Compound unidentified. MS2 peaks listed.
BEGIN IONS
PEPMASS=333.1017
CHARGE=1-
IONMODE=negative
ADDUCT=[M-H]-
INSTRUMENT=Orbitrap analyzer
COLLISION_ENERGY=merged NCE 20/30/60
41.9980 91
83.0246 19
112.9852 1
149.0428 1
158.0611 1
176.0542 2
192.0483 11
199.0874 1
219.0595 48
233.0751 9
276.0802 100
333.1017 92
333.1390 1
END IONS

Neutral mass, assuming [M-H]-: 333.1017 + 1.0073 = 334.1090 Da.
With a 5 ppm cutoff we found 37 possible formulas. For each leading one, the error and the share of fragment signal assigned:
C9H19N8O2PS +0.1 ppm, 100%
C10H19ClN8OS -0.4 ppm, 100%
C15H18N4O3S -2.9 ppm, 100%
C13H17F3N4OS +4.4 ppm, 100%
The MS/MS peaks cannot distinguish C15H18N4O3S from C9H19N8O2PS. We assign C15H18N4O3S (-2.9 ppm error, RDBE 9).
My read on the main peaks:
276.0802 C13H14N3O2S-, loss of C2H3NO
233.0751 C12H13N2OS-, loss of C3H4N2O2
219.0595 C11H11N2OS-, loss of C4H6N2O2
83.0246 C3H3N2O-, loss of C12H14N2O2S
41.9980 CNO-, loss of C14H17N3O2S; cyanate
Fragments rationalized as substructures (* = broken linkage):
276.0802 *NC(=O)Cn1cnc2sc3c(c2c1=O)CCCCC3
233.0751 *Cn1cnc2sc3c(c2c1=O)CCCCC3
219.0595 *n1cnc2sc3c(c2c1=O)CCCCC3
Formula C15H18N4O3S - structure O=C(NC)NC(=O)Cn1cnc2sc3c(c2c1=O)CCCCC3.
